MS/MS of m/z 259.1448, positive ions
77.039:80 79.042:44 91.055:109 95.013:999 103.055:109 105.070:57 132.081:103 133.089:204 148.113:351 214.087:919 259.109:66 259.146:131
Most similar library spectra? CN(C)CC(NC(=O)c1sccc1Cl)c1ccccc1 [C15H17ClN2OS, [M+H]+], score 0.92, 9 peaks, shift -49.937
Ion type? [M+H-H2O]+
Based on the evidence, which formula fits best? C15H20N2O3
Fragment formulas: 214.087 C13H12NO2+; 148.113 C10H14N+; 133.089 C9H11N+; 103.055 C8H7+; 95.013 C5H3O2+
List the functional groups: amide; tertiary amine; benzene ring; morpholine
Structural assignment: C1(C(N)=O)C(C)OCCN1Cc1ccc2c(c1)CCO2
Instrument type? Bruker timsTOF Pro 2
CE: 20/40/60 eV combined
CCS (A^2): 161.4
